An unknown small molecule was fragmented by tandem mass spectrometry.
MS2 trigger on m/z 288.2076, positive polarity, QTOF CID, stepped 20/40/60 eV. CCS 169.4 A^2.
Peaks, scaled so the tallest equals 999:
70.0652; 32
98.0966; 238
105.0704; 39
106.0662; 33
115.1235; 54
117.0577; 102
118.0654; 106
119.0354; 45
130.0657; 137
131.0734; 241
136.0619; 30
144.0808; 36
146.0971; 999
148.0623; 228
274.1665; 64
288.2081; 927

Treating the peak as [M+H]+ leaves a neutral of 288.2076 - 1.0073 = 287.2003 Da.
Accurate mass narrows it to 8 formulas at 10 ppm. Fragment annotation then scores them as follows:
C17H25N3O +2.0 ppm, 83%
C14H26FN3O2 -2.0 ppm, 15%
C10H22FN9 +7.3 ppm, 30%
C14H29N3OS -9.8 ppm, 14%
We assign C17H25N3O, which fits the MS/MS peaks best (+2.0 ppm; RDBE = 7).
Explained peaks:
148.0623 C8H8N2O+, loss of C9H18N
146.0971 C10H12N+, loss of C7H14N2O
131.0734 C9H9N+, loss of C8H17N2O
130.0657 C9H8N+, loss of C8H18N2O
118.0654 C8H8N+, loss of C9H18N2O
117.0577 C8H7N+, loss of C9H19N2O
98.0966 C6H12N+, loss of C11H14N2O
Solution: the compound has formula C17H25N3O and SMILES CC1CC(C(=O)NC2CCN(C)CC2)c2ccccc2N1.
